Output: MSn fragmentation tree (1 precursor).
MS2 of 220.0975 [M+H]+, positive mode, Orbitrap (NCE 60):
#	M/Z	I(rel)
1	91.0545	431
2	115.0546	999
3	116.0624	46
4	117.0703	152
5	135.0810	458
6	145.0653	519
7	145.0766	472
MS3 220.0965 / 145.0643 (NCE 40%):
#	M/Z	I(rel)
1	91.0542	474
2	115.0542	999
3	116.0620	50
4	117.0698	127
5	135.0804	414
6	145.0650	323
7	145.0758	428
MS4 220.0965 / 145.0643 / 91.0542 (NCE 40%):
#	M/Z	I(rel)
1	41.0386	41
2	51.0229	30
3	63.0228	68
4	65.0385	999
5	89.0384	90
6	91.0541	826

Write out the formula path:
C12H14NO3+, minus C2H5NO2 gives C10H9O+, minus C3H2O gives C7H7+
Formula: C12H13NO3
Smiles: O=C(O)CNC(=O)c1ccc2c(c1)CCC2
